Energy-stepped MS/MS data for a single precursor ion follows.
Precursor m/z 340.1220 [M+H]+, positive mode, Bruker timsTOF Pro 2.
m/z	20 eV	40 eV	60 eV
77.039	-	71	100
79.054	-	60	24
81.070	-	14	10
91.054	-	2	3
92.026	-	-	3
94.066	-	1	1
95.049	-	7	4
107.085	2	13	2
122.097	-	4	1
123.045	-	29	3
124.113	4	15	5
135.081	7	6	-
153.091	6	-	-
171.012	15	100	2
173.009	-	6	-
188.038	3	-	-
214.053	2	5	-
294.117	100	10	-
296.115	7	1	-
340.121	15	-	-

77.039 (C6H5+) becomes the base peak at high energy, while 294.117 (C15H20NO3S+) holds that role at low energy.
FRAGMENTS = 294.117 C15H20NO3S+; 171.012 C7H7O3S+; 124.113 C8H14N+; 123.045 C7H7O2+; 107.085 C8H11+; 81.070 C6H9+; 79.054 C6H7+; 77.039 C6H5+
FORMULA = C16H21NO5S
SMILES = COc1ccccc1S(=O)(=O)N1C(C(=O)O)CC2CCCCC21
